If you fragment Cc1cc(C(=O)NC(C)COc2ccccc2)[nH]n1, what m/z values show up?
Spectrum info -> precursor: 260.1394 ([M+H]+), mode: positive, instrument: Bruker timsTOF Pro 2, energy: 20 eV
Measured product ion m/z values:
107.0497	2
108.0564	25
109.0407	50
135.0813	8
152.1077	3
166.0985	100
260.1400	13
